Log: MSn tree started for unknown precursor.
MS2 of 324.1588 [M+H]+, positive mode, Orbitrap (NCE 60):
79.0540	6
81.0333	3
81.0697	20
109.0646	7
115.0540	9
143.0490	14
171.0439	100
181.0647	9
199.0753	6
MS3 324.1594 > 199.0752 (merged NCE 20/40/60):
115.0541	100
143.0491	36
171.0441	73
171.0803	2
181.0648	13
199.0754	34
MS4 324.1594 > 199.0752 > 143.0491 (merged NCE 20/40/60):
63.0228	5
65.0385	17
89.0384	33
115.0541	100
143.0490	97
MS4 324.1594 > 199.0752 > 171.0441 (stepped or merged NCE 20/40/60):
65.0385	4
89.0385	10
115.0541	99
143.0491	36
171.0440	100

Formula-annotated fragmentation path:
C20H22NO3+ -(C7H11NO)-> C13H11O2+ -(C3H4O)-> C10H7O+
C20H22NO3+ -(C7H11NO)-> C13H11O2+ -(C2H4)-> C11H7O2+
- Assigned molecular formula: C20H21NO3
- Predicted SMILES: CCOc1ccc2ccccc2c1C(=O)NC(C)Cc1ccoc1
